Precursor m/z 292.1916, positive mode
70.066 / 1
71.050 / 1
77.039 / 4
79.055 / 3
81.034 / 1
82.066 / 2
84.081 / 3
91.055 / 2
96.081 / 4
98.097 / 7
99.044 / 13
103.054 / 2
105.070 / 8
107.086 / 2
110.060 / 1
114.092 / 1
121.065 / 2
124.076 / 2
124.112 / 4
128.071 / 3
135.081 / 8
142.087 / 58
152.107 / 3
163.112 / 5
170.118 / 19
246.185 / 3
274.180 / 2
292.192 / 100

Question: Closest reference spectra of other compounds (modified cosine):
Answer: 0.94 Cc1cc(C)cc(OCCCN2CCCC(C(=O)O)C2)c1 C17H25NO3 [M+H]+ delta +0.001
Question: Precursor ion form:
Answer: [M+H]+
Question: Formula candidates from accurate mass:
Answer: C17H25NO3 (+3.0 ppm), C15H27F2NS (+3.8 ppm), C11H26N5O2P (+6.6 ppm), C10H22FN7O2 (+8.3 ppm), C12H23F2N5O (-9.4 ppm); 10 CHNOPSFCl formulas within 10 ppm
Question: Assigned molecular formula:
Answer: C17H25NO3
Question: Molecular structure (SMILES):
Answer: Cc1ccc(OCCCN2CCCC(C(=O)O)C2)cc1C
Question: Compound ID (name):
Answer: 1-[3-(3,4-dimethylphenoxy)propyl]piperidine-3-carboxylic acid
Question: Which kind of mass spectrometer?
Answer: Bruker timsTOF Pro 2
Question: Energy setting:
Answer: 20/40/60 eV combined
Question: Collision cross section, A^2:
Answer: 170.8
